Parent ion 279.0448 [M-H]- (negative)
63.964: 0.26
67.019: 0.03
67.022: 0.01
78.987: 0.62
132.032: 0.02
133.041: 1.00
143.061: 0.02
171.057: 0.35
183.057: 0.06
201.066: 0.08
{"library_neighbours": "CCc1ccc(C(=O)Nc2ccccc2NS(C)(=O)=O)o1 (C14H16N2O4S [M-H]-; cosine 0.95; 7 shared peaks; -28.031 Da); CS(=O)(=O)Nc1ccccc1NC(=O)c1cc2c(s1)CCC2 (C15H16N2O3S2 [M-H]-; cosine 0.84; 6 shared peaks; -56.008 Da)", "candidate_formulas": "C12H12N2O4S (+1.1 ppm), C8H15ClF2O6 (-1.6 ppm), C15H8F4O (+3.4 ppm), C14H14Cl2N2 (-4.7 ppm), C12H12F4OS (-8.6 ppm); 51 CHNOPSFCl formulas within 10 ppm", "formula": "C12H12N2O4S", "precursor_ion": "C12H11N2O4S-", "groups": "amide; aniline nitrogen; sulfonamide; benzene ring; furan", "smiles": "CS(=O)(=O)Nc1ccccc1NC(=O)c1ccco1", "instrument": "Bruker timsTOF Pro 2", "collision_energy": "40 eV", "ccs": "161.2"}
